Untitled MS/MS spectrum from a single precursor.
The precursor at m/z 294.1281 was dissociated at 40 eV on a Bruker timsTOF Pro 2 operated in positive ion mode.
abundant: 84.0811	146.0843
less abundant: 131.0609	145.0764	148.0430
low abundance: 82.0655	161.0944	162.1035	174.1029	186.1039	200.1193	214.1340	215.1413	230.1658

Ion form [M+H]+; neutral M computed as 294.1281 - 1.0073 = 293.1208.
A 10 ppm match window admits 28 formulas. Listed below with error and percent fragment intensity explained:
C12H13F2N7 +2.6 ppm, 91%
C14H19N3O2S +3.5 ppm, 96%
C7H19F3N5O2P -6.9 ppm, 77%
C11H15N7O3 -9.6 ppm, 86%
Of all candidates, C14H19N3O2S explains the product ions best (+3.5 ppm, RDBE 7).
Here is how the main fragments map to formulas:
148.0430 C5H10NO2S+, loss of C9H10N2
146.0843 C9H10N2+, loss of C5H10NO2S
145.0764 C9H9N2+, loss of C5H11NO2S
131.0609 C8H7N2+, loss of C6H13NO2S
84.0811 C5H10N+, loss of C9H10N2O2S; tetrahydropyridinium (piperidine type)
These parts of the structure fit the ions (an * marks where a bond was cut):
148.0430 *S(=O)(=O)N1CCCCC1
146.0843 *n1cnc2cc(C)c(C)cc21
145.0764 *n1cnc2cc(C)c(C)cc21
84.0811 *N1CCCCC1
So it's Cc1cc2ncn(S(=O)(=O)N3CCCCC3)c2cc1C, which fits C14H19N3O2S.
